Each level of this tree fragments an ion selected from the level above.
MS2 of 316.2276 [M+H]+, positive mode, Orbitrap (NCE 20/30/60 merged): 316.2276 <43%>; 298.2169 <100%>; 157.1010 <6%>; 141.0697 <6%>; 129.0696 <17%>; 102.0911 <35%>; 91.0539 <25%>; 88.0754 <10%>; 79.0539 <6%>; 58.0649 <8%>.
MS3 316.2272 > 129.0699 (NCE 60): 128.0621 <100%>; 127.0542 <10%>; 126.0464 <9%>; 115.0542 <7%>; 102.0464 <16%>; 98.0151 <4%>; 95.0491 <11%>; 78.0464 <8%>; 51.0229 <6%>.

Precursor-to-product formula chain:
C20H30NO2+ -(C10H21NO2)-> C10H9+
Q: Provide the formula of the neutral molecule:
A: C20H29NO2
Q: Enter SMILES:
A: CCN(CC#CCC(O)(c1ccccc1)C1CCCC1)CCO
